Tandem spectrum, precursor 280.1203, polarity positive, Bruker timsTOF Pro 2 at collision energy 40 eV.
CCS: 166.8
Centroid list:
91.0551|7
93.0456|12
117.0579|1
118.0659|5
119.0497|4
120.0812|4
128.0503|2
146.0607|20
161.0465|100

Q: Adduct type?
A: [M+H]+
Q: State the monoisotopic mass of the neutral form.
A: 279.1120
Q: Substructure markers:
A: 91.0551 = benzyl/tropylium
Q: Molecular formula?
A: C15H13N5O
Q: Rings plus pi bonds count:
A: 12
Q: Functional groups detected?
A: urea; benzene ring; pyridine
Q: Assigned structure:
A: O=C(Nc1nnc2ccccn12)N1Cc2ccccc2C1
